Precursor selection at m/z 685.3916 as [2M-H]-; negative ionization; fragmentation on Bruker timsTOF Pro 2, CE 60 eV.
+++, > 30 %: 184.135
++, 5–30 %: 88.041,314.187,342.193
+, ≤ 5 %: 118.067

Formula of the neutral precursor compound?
C18H25N5O2
MS2 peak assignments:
342.193 C18H24N5O2-; 184.135 C10H18NO2-; 88.041 C3H6NO2-
Candidate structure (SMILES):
CC(OC1CCCCCC1)C(=O)NCc1ccc(-c2nnn[nH]2)cc1
